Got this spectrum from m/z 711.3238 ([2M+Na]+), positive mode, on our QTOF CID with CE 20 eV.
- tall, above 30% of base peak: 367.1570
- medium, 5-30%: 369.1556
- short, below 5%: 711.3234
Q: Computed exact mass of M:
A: 344.1671
Q: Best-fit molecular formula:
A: C18H24N4OS
